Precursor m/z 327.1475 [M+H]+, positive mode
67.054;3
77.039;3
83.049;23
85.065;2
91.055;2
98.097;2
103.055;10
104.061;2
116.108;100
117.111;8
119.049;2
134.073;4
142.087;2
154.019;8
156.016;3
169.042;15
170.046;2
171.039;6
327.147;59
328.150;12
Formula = C16H23ClN2O3
Fragments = 169.042 C9H10ClO+, 154.019 C8H7ClO+, 116.108 C6H14NO+, 103.055 C8H7+, 83.049 C5H7O+, 77.039 C6H5+
Diagnostic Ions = 77.039 = phenyl
Rdbe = 6
Groups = methoxy, urea, benzene ring, aryl chloride
Smiles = COc1ccc(Cl)cc1CCNC(=O)N(C)CC1CCOC1
Instrument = Bruker timsTOF Pro 2
Collision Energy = stepped 20/40/60 eV
Ccs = 171.9
